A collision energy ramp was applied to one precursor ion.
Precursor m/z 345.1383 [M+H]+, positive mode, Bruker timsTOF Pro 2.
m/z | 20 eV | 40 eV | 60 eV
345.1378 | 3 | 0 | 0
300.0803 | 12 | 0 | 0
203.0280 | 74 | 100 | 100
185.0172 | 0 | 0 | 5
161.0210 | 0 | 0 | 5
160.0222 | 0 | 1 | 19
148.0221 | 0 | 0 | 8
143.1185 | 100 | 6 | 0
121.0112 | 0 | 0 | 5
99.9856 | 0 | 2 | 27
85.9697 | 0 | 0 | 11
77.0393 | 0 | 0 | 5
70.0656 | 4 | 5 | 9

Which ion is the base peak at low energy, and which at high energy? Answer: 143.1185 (C7H15N2O+) and 203.0280 (C10H7N2OS+), respectively.
Question: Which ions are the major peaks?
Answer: 300.0803 C15H14N3O2S+; 203.0280 C10H7N2OS+; 160.0222 C9H6NS+; 143.1185 C7H15N2O+
Question: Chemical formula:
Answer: C17H20N4O2S
Question: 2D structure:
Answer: CN(C)C(=O)C1CCCN1C(=O)Nc1cc(-c2ccccc2)ns1
